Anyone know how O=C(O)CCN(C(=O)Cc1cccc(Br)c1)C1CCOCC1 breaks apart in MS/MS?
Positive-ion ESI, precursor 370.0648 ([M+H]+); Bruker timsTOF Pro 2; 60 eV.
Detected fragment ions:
MAJOR [above 30% of base peak]: [168.966]
MODERATE [5-30%]: [89.040, 90.047, 114.093]
MINOR [below 5%]: [67.055, 70.066]
CCS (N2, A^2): 177.2
